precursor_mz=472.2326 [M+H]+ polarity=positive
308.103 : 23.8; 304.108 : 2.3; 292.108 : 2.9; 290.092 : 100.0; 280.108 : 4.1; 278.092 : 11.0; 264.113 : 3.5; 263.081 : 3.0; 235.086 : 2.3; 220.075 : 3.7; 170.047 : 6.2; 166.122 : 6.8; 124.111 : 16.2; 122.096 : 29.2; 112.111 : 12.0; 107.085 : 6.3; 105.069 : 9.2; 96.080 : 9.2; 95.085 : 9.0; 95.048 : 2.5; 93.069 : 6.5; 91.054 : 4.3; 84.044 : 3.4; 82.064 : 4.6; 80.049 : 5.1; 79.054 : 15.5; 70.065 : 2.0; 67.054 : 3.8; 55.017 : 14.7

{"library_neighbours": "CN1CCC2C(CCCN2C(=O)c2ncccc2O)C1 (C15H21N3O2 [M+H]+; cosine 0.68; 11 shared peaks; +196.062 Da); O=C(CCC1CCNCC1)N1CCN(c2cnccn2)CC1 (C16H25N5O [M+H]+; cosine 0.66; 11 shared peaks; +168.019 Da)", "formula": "C27H29N5O3", "precursor_ion": "C27H30N5O3+", "groups": "amide, benzene ring, piperidine, pyrazole", "name": "Zanubrutinib", "smiles": "c1(Oc2ccccc2)ccc(-c2nn3c(c2C(N)=O)NCCC3C2CCN(C(=O)C=C)CC2)cc1", "instrument": "Orbitrap ID-X", "collision_energy": "NCE 60"}
